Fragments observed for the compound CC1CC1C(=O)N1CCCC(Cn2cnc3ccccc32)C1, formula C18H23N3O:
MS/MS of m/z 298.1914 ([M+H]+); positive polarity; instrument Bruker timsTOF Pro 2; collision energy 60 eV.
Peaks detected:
Abundant (> 30 %): [83.0497,98.0971]
Less abundant (5–30 %): [69.0700,70.0651,92.0498,119.0612,133.0772]
Low abundance (≤ 5 %): [77.0389,79.0541,81.0698,96.0812,106.0665,118.0536,131.0611,132.0680]
CCS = 173.5
